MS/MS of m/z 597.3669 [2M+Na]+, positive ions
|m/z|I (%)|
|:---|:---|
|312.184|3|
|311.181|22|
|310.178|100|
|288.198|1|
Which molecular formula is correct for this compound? C18H25NO2
Instrument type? Bruker timsTOF Pro 2
Energy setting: stepped 20/40/60 eV
Collision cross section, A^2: 247.2
